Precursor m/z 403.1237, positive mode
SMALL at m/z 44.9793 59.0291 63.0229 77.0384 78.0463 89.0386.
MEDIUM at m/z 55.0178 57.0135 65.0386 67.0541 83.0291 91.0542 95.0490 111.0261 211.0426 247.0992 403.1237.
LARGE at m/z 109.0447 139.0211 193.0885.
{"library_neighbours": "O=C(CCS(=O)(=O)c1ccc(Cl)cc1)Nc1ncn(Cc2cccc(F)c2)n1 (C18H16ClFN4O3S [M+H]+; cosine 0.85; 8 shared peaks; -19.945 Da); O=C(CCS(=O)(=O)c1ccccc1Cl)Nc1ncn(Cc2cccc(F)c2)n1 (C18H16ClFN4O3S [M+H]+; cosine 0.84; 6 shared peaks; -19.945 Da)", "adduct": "[M+H]+", "candidate_formulas": "C19H19FN4O3S (+0.6 ppm), C10H19F5N4O7 (-2.4 ppm), C12H22ClF2N6O3P (+4.1 ppm); 91 CHNOPSFCl formulas within 5 ppm", "formula": "C19H19FN4O3S", "fragments": "193.0885 C9H10FN4+; 139.0211 C7H7OS+; 109.0447 C7H6F+", "diagnostic_ions": "109.0447 = fluorobenzyl, 91.0542 = benzyl/tropylium", "smiles": "Cc1ccc(S(=O)(=O)CCC(=O)Nc2ncn(Cc3cccc(F)c3)n2)cc1", "instrument": "Orbitrap ID-X, MSn scans merged into one pseudo-MS2", "collision_energy": "stepped or merged NCE 15/20/30/40/60"}
